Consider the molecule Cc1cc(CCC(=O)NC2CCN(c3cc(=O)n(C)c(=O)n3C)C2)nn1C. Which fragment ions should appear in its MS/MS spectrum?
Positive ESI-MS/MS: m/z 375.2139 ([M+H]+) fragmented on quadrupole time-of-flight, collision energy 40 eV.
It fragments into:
+++ (> 30 %): 151.087 [C8H11N2O+], 109.077 [C6H9N2+], 123.093 [C7H11N2+]
++ (5–30 %): 208.109 [C10H14N3O2+], 150.103 [C8H12N3+]
+ (≤ 5 %): 156.077 [C6H10N3O2+], 168.077 [C7H10N3O2+], 226.119
